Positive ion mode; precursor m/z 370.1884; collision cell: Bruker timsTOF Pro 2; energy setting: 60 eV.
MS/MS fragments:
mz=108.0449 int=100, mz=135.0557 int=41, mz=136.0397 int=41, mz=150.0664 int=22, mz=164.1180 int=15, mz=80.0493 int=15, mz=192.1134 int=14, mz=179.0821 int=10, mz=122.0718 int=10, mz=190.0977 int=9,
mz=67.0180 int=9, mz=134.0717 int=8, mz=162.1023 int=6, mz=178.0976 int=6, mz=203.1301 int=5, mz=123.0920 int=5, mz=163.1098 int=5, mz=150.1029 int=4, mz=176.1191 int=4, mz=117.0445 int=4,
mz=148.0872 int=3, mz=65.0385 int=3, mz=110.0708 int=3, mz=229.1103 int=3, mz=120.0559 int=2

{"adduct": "[M+H]+", "formula": "C19H23N5O3", "groups": "amide; phenol; aniline nitrogen; pyridine; morpholine; pyrrolidine; pyrimidine", "smiles": "n1c(C2CN(C(=O)c3cc(C)nc(O)c3)CCO2)ccnc1N1CCCC1", "name": "6-methyl-4-{2-[2-(pyrrolidin-1-yl)pyrimidin-4-yl]morpholine-4-carbonyl}pyridin-2-ol"}
